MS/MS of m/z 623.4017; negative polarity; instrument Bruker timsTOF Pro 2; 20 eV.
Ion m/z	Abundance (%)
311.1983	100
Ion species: [2M-H]-. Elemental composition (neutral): C16H28N2O4.
